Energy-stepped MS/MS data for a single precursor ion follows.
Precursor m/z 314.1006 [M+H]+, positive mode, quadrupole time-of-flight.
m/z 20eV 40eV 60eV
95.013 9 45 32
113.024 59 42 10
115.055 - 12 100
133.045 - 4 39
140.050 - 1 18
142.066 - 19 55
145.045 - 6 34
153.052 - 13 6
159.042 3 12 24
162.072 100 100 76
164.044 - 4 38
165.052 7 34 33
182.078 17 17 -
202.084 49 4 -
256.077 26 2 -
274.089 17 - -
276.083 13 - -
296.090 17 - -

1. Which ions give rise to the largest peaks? 296.090 C15H13F3NO2+, 276.083 C15H12F2NO2+, 274.089 C15H13FNO3+, 256.077 C15H11FNO2+, 202.084 C10H11F3N+, 159.042 C8H6F3+, 153.052 C9H7F2+, 133.045 C9H6F+
2. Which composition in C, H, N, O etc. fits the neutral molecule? C15H14F3NO3
3. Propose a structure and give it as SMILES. O=C(O)C1(C(=O)NC2CC2c2ccccc2C(F)(F)F)CC1
4. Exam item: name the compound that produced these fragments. 1-({2-[2-(trifluoromethyl)phenyl]cyclopropyl}carbamoyl)cyclopropane-1-carboxylic acid
